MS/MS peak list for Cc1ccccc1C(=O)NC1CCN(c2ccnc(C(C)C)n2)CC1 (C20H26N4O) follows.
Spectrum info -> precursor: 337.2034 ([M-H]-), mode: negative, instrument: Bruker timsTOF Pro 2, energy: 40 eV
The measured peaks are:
91.055  44 C7H7-
96.045  7 C5H6NO-
133.066  41 C9H9O-
134.059  4 C8H8NO-
136.088  71 C7H10N3-
147.082  10 C10H11O-
160.077  24 C10H10NO-
162.106  3
172.077  4 C11H10NO-
174.091  3 C11H12NO-
188.107  100 C12H14NO-
189.115  73 C10H13N4-
245.141  3 C13H17N4O-
246.147  3 C13H18N4O-
337.202  27 C20H25N4O-
CCS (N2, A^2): 194.9
